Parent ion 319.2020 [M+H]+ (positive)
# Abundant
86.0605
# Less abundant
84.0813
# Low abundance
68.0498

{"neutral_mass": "318.1943", "candidate_formulas": "C18H26N2O3 (+1.2 ppm), C15H27FN2O4 (-2.4 ppm), C11H23FN8O2 (+6.0 ppm); 17 CHNOPSFCl formulas within 10 ppm", "formula": "C18H26N2O3", "smiles": "Cc1ccc(C)c(OC2CCN(C(=O)C3COCCN3)CC2)c1", "instrument": "Bruker timsTOF Pro 2", "collision_energy": "60 eV", "ccs": "177.5"}
